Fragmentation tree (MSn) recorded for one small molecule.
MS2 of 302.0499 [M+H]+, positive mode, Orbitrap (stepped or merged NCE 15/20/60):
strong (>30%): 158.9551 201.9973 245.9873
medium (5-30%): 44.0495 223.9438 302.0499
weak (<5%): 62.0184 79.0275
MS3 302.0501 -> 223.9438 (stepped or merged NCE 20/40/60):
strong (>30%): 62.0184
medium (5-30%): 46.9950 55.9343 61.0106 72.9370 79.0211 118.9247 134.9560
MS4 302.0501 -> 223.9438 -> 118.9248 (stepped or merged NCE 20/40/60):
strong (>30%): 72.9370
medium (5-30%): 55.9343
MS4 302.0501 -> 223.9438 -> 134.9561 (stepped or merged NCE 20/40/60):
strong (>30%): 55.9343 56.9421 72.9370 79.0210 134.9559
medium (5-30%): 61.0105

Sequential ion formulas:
C11H17BrN3O2+ -(C4H14O)-> C7H3BrN3O+
FORMULA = C11H16BrN3O2
SMILES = CC(C)(C)OC(=O)N1CCn2cnc(Br)c2C1
